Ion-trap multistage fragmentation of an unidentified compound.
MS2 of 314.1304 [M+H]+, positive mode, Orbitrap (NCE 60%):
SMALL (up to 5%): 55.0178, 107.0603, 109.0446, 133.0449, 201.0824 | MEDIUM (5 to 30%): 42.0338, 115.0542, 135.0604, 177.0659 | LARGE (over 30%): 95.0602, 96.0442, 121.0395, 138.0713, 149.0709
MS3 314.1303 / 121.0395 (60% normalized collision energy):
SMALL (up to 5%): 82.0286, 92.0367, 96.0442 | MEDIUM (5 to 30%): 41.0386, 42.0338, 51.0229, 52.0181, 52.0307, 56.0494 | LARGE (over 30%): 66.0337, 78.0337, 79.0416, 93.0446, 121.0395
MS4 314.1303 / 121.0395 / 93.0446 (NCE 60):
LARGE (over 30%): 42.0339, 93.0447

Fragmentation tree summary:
C17H17FN3O2+, minus C11H12FNO gives C6H5N2O+, minus CO gives C5H5N2+
- Neutral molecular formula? C17H16FN3O2
- Candidate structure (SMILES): CN1C(=O)CC(C(=O)Nc2ccncc2)C1c1ccc(F)cc1
